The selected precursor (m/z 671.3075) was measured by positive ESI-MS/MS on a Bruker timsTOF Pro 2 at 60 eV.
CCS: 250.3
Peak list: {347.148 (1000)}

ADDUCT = [2M+Na]+
FORMULA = C18H20N4O2
FRAGMENTS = 347.148 C18H20N4NaO2+
RDBE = 11
